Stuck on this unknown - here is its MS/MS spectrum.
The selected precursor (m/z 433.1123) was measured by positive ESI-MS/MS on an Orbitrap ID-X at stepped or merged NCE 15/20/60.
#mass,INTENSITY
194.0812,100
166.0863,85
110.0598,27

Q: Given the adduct [M+H]+, what is the neutral mass? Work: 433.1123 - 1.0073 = 432.1050 Da.
Allowing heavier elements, C21H25BrN2O3 fits at +0.4 ppm (RDBE 10).
Peak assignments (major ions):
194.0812 C10H12NO3+, loss of C11H14BrN
166.0863 C9H12NO2+, loss of C12H14BrNO
110.0598 C6H8NO+, loss of C15H18BrNO2
Annotation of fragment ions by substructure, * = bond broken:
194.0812 *C(=O)C(C)(O)Cn1ccc(C)cc1=O
166.0863 *C(C)(O)Cn1ccc(C)cc1=O
110.0598 *n1ccc(C)cc1=O
The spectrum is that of 1-{3-[4-(4-bromophenyl)piperidin-1-yl]-2-hydroxy-2-methyl-3-oxopropyl}-4-methyl-1,2-dihydropyridin-2-one, C21H25BrN2O3, SMILES Cc1ccn(CC(C)(O)C(=O)N2CCC(c3ccc(Br)cc3)CC2)c(=O)c1.
